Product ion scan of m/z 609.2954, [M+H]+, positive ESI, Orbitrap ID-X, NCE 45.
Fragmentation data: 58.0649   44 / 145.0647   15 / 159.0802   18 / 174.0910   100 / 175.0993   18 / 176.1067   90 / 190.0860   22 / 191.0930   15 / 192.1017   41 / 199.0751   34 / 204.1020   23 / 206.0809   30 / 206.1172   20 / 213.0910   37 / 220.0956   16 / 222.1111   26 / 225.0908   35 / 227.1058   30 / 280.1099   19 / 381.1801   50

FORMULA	C37H40N2O6
GROUPS	phenol; methoxy; tertiary amine; benzene ring
SMILES	COc1cc2c3cc1Oc1c(OC)c(OC)cc4c1C(Cc1ccc(O)c(c1)Oc1ccc(cc1)CC3N(C)CC2)N(C)CC4
NAME	Berbamine
